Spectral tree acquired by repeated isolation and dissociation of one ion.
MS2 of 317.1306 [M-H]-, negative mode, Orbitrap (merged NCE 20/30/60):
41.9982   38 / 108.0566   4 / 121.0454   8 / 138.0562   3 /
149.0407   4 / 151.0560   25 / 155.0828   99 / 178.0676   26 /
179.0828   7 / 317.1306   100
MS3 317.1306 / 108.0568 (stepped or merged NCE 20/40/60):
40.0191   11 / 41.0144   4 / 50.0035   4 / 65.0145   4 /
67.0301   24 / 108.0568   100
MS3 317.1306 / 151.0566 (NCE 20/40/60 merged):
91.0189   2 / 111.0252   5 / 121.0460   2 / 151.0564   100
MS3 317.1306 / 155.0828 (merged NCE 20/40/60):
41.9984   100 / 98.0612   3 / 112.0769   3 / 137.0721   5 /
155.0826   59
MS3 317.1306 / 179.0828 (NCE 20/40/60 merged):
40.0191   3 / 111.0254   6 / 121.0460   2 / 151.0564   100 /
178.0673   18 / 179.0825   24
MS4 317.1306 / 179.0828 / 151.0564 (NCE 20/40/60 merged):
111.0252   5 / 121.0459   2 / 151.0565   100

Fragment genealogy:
C17H18FN2O3-, minus C8H10N2O2 gives C9H8FO-
C17H18FN2O3-, minus C10H7FO gives C7H11N2O2-
Formula: C17H19FN2O3
Smiles: Cc1c(CNC(=O)C2CCN(C)C(=O)C2)oc2ccc(F)cc12
Name: N-[(5-fluoro-3-methyl-1-benzofuran-2-yl)methyl]-1-methyl-2-oxopiperidine-4-carboxamide
